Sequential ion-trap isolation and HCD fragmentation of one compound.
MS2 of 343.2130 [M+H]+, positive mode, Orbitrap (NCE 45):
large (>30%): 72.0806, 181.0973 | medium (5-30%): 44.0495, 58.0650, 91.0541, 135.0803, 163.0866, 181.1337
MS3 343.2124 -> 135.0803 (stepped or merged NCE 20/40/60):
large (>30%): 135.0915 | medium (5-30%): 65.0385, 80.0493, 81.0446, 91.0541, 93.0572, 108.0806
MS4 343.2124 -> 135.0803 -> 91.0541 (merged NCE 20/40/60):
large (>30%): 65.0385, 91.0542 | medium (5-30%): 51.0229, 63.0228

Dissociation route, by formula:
C19H27N4O2+ -(C10H16N4O)-> C9H11O+ -(C2H4O)-> C7H7+
{"formula": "C19H26N4O2", "smiles": "CN(C)CCOc1ccc(NC(=O)c2n[nH]c3c2CCCCC3)cc1"}
